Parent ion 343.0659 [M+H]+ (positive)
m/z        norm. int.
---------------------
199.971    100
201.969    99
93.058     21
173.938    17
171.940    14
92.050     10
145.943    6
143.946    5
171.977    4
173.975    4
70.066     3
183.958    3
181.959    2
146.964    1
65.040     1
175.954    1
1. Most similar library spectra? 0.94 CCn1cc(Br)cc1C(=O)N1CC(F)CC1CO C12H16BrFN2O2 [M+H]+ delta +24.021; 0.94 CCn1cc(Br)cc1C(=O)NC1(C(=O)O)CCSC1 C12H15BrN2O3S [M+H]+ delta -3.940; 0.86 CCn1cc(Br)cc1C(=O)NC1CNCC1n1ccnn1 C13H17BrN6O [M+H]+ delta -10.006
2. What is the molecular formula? C14H19BrN2O3
3. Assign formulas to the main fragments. 199.971 C7H7BrNO+, 171.977 C6H7BrN+, 171.940 C5H3BrNO+, 143.946 C4H3BrN+, 93.058 C6H7N+, 92.050 C6H6N+, 70.066 C4H8N+
4. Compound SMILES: CCn1cc(Br)cc1C(=O)N(CC(C)C(=O)O)C1CC1
5. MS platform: Bruker timsTOF Pro 2
6. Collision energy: 40 eV
7. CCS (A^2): 168.8
